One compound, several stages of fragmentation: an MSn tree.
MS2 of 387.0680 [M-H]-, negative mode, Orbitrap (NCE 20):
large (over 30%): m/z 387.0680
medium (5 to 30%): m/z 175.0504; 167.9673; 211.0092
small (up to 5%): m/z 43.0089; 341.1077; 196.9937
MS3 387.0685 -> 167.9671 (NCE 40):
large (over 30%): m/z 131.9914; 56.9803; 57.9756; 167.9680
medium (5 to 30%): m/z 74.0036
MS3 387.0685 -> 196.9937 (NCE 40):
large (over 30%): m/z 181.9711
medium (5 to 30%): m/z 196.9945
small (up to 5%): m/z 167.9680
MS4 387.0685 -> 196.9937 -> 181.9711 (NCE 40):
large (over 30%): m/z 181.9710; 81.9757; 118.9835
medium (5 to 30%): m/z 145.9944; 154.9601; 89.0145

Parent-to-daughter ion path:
C18H16ClN4O2S- -(C11H13N3O2)-> C7H3ClNS-
C18H16ClN4O2S- -(C10H10N2O2)-> C8H6ClN2S- -(CH3)-> C7H3ClN2S-
1. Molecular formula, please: C18H17ClN4O2S
2. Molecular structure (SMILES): CC(=O)Nc1ccc(NC(=O)CN(C)c2nc3c(Cl)cccc3s2)cc1
